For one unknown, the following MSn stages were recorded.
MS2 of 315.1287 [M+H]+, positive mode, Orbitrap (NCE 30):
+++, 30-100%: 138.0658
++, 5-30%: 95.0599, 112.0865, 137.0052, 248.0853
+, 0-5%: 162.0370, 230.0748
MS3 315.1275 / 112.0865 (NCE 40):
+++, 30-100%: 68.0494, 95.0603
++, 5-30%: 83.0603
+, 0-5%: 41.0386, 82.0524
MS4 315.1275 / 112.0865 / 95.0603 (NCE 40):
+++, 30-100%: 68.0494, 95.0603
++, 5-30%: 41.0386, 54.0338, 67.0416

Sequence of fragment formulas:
C16H19N4OS+, minus C11H9NOS gives C5H10N3+, minus H3N gives C5H7N2+
Q: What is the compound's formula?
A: C16H18N4OS
Q: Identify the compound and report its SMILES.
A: O=C(CC(c1ccsc1)n1cccc1)NCCc1cnc[nH]1
